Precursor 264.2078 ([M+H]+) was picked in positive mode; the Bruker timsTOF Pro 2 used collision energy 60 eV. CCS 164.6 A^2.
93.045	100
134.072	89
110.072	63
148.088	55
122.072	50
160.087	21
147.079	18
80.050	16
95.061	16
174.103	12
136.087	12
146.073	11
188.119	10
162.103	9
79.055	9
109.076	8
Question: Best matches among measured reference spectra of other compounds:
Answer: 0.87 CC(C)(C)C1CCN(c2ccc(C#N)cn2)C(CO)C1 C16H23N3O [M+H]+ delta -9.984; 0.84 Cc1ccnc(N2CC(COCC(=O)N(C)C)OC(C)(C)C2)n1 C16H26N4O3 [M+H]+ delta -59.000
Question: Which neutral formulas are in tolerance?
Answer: C12H26FN3O2 (-1.5 ppm), C15H25N3O (+2.9 ppm), C14H30ClNO (-4.1 ppm), C8H22FN9 (+8.8 ppm), C12H29N3OS (-9.9 ppm); 6 CHNOPSFCl formulas within 10 ppm
Question: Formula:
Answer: C15H25N3O
Question: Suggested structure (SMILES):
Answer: Cc1ccnc(N2CC(C(C)(C)C)CCC2CO)n1
